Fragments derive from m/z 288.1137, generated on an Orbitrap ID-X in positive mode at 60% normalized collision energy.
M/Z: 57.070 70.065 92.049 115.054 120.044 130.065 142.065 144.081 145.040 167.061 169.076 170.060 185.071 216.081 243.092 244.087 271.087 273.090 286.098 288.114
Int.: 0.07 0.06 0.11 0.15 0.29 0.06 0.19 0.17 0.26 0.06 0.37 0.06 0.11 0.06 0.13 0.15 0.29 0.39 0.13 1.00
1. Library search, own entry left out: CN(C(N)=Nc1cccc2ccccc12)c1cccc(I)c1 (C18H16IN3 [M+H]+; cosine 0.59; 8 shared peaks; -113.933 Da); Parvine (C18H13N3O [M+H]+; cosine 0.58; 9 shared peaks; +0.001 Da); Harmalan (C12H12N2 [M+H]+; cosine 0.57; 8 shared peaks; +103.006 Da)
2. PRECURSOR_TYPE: [M+H]+
3. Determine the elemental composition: C18H13N3O
4. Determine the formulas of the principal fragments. 273.090 C17H11N3O+, 271.087 C18H11N2O+, 145.040 C8H5N2O+
5. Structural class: Pyridoindoles
6. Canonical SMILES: O=c1c2ccccc2nc2n1CCc1c-2[nH]c2ccccc12
7. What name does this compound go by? Rutaecarpine
8. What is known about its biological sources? Tetradium ruticarpum, Zanthoxylum integrifoliolum, Zanthoxylum rhetsum, Phellodendron chinense and others
